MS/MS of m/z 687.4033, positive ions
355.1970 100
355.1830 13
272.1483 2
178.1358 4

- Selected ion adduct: [2M+Na]+
- Empirical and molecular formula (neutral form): C15H24N8O
- What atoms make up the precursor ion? C30H48N16NaO2+
- Assign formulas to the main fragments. 355.1970 C15H24N8NaO+; 178.1358 C10H16N3+
- Structure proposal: C1CN(Cc2nnnn2C2CC2)CC(c2nc(C(C)(C)C)n[nH]2)O1
- Which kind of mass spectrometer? Bruker timsTOF Pro 2
- Energy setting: 40 eV
- Collision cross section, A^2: 258.8
